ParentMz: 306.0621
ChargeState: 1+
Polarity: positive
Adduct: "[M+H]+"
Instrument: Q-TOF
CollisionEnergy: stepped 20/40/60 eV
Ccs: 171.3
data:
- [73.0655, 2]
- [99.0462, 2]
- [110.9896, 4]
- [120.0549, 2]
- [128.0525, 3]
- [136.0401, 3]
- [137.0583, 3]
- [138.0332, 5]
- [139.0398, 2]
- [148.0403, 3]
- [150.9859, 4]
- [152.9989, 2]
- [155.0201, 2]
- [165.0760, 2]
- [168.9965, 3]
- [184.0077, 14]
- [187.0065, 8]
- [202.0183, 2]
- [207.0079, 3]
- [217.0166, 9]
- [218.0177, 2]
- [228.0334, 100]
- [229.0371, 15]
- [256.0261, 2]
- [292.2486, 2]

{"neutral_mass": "305.0569", "precursor_ion": "C11H16NO7S+", "fragments": "228.0334 C9H10NO4S+, 217.0166 C8H9O5S+, 187.0065 C7H7O4S+", "formula": "C11H15NO7S", "rdbe": "5", "groups": "carboxylic acid, ester, methoxy, sulfonamide, furan", "smiles": "COC(=O)c1c(C)oc(C)c1S(=O)(=O)NC(C)C(=O)O"}
